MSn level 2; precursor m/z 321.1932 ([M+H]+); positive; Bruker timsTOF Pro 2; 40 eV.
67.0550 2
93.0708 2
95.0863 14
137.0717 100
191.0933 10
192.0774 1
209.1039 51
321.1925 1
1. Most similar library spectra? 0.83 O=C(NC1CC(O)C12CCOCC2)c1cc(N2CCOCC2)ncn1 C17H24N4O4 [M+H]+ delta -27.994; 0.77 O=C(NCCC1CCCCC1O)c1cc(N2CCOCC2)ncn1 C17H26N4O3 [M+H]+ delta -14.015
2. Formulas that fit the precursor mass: C16H24N4O3 (+3.4 ppm), C13H28N4O3S (-7.1 ppm), C13H25F5N2O (-8.7 ppm); 19 CHNOPSFCl formulas within 10 ppm
3. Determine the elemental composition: C16H24N4O3
4. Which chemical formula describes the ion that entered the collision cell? C16H25N4O3+
5. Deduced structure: O=C(NC1CCC(CO)CC1)c1cc(N2CCOCC2)ncn1
